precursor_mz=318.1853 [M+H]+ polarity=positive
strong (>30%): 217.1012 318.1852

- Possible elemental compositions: C22H23NO (+0.2 ppm), C14H27N3O3S (+2.2 ppm), C17H23F4N (+4.3 ppm), C11H26ClF2N5O (-4.3 ppm), C11H23N7O4 (-9.9 ppm); 21 CHNOPSFCl formulas within 10 ppm
- what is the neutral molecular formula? C14H27N3O3S
- m/z 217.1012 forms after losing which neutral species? C5H11NO
- Present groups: amide; tertiary amine; sulfonamide; pyrrolidine
- What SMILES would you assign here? CCN(CC)C(=O)C(C)N1CCC(N2CCCS2(=O)=O)C1
- Which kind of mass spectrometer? Bruker timsTOF Pro 2
- Collision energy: 20 eV
- CCS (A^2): 172.0
